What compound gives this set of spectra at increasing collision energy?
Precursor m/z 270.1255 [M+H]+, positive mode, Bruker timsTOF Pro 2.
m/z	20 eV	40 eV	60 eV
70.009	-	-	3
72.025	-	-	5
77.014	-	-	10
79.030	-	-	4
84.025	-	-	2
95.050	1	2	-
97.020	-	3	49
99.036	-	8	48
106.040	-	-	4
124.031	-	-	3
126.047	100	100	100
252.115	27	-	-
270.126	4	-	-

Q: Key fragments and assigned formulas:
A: 252.115 C12H15FN3O2+, 126.047 C5H5FN3+, 99.036 C4H4FN2+, 97.020 C4H2FN2+, 77.014 C4HN2+
Q: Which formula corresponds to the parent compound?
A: C12H16FN3O3
Q: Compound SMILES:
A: O=C(O)C(CNc1ncc(F)cn1)C1CCOCC1
